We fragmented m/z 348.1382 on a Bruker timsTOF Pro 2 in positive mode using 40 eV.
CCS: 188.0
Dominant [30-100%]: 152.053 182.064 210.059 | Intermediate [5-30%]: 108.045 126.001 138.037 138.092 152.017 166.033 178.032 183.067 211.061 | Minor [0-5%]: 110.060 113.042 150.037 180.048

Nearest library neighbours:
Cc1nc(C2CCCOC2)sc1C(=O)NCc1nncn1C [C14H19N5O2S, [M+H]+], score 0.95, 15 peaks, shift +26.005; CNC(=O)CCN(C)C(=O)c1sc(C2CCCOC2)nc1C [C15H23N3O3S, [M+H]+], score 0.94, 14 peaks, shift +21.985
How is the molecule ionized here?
[M+H]+
What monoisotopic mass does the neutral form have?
347.1304
What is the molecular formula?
C17H21N3O3S
Assign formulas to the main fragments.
210.059 C10H12NO2S+, 182.064 C9H12NOS+, 178.032 C9H8NOS+, 166.033 C8H8NOS+, 152.053 C8H10NS+, 152.017 C7H6NOS+, 138.037 C7H8NS+, 126.001 C5H4NOS+
Equivalents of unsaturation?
9
What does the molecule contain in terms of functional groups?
amide; pyridine; thiazole
Tentative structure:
Cc1nc(C2CCCOC2)sc1C(=O)N(C)Cc1cccc(=O)[nH]1
